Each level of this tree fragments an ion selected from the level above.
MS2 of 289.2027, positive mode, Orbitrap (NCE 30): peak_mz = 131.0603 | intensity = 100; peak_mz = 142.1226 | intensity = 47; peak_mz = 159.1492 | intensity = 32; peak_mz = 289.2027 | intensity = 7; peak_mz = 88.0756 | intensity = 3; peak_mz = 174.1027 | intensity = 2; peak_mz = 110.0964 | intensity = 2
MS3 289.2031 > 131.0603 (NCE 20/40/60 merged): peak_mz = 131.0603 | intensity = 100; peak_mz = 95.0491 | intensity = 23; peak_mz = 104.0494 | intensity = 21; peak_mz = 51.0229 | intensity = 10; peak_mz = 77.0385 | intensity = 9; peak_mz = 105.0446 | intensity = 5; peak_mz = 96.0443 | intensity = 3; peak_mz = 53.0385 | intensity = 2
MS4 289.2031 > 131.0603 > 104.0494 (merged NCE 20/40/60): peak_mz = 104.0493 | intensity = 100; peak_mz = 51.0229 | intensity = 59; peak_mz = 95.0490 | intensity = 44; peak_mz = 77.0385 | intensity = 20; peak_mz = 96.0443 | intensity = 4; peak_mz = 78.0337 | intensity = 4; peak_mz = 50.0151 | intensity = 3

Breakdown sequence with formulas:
C16H25N4O+ -(C8H18N2O)-> C8H7N2+ -(CHN)-> C7H6N+
Adduct: [M+H]+
Formula: C16H24N4O
Name: N-[(1H-1,3-benzodiazol-5-yl)methyl]-1-(2-methoxyethyl)piperidin-4-amine
Smiles: COCCN1CCC(NCc2ccc3nc[nH]c3c2)CC1
